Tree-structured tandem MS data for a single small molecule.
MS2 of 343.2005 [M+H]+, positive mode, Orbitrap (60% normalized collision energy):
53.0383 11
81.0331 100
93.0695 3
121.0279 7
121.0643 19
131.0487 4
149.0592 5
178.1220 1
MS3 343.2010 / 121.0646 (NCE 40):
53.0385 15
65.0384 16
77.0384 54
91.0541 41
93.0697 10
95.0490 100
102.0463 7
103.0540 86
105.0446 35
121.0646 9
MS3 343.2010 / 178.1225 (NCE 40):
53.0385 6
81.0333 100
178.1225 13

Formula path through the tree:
C20H27N2O3+, minus C12H18N2O2 gives C8H9O+
C20H27N2O3+, minus C9H11NO2 gives C11H16NO+
Proposed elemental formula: C20H26N2O3
Compound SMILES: O(CC)c1ccccc1C(=O)NCC1CCN(Cc2ccco2)CC1
